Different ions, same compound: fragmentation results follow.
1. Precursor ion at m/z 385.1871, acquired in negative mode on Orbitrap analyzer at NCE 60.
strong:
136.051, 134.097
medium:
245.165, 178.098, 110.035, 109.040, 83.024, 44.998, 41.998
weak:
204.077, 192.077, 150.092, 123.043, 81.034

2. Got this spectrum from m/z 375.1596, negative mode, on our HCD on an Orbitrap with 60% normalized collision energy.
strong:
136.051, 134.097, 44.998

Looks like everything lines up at 340.1889 from 385.1871 as [M+HCOO]-; 340.1902 from 375.1596 as [M+Cl]- neutral.
Formula	C19H24N4O2
Name	1-(6-OXO-1,6-DIHYDROPYRIDAZIN-4-YL)-N-[3-(PROPAN-2-YL)PHENYL]PIPERIDINE-3-CARBOXAMIDE
Smiles	CC(C)c1cccc(NC(=O)C2CCCN(c3cn[nH]c(=O)c3)C2)c1
